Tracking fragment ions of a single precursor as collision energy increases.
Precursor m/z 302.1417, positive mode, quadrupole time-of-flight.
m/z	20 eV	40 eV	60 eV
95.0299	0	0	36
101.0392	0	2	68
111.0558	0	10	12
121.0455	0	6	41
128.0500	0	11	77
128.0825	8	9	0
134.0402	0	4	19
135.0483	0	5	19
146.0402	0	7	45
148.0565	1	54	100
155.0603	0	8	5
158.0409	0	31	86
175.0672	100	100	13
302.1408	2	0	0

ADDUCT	[M+H]+
FORMULA	C15H16FN5O
SMILES	c1cccc(-c2n[nH]cc2CNc2nnc(CCC)o2)c1F
